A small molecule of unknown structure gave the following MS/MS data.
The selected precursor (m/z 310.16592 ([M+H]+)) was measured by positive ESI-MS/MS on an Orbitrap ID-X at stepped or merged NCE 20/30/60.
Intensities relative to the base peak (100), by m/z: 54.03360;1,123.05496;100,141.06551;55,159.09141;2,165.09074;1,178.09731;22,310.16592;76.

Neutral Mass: 309.1590
Precursor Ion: C17H20N5O+
Fragments: 178.09731 C9H12N3O+, 123.05496 C6H7N2O+
Formula: C17H19N5O
Rdbe: 11
Groups: amide; benzene ring; imidazole; pyrazole
Smiles: Cc1cc(C(=O)N2CC(n3c(C)nc4ccccc43)C2)nn1C
